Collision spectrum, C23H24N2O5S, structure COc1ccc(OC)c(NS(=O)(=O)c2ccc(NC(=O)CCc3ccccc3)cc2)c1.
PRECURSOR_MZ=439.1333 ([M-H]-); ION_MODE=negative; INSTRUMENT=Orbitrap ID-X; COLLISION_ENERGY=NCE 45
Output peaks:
strong (>30%): 223.100 409.087 [C21H17N2O5S-]
medium (5-30%): 122.024 123.032 239.095 288.071 [C15H14NO3S-] 318.114 345.124
weak (<5%): 439.137
